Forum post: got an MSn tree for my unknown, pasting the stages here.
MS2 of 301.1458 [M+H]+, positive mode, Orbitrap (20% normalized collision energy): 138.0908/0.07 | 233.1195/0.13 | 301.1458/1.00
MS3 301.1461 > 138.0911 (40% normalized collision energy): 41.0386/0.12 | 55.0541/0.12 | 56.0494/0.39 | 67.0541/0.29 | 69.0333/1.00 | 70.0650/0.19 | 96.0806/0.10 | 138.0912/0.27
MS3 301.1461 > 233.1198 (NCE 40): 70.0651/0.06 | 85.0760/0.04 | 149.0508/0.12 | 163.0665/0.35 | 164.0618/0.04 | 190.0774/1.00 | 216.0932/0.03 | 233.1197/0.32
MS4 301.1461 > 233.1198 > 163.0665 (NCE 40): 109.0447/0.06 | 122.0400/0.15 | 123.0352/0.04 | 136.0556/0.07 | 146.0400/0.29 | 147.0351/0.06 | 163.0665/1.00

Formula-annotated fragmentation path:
C16H18FN4O+ -(C8H6FN3)-> C8H12NO+
C16H18FN4O+ -(C4H4O)-> C12H14FN4+
Q: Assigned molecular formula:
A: C16H17FN4O
Q: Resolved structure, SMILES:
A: c1cc2ncnc(N3CCN(C(=O)C4CC4)CC3)c2cc1F
